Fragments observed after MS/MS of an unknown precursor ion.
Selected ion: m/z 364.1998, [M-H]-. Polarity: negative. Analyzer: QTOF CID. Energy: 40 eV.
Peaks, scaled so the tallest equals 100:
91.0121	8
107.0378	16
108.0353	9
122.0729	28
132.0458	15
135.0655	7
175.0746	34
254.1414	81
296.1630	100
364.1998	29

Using [M-H]-, the arithmetic 364.1998 + 1.0073 gives 365.2071 Da for M.
Candidates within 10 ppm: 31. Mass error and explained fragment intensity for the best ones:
C18H23N9 -1.5 ppm, 92%
C17H27N5O4 +2.1 ppm, 95%
C15H29F2N5OS +2.7 ppm, 95%
Result: C18H23N9 (-1.5 ppm, RDBE 12). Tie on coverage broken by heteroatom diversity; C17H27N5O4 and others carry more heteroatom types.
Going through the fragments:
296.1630 C15H18N7-, loss of C3H4N2
175.0746 C7H7N6-, loss of C11H15N3
132.0458 C6H4N4-, loss of C12H18N5
122.0729 C6H8N3-, loss of C12H14N6
107.0378 C4H3N4-, loss of C14H19N5
What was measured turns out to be Cc1cc(N2CCCC(Nc3cc(-n4cccn4)nc(N)n3)C2)nc(C)n1, i.e. C18H23N9.
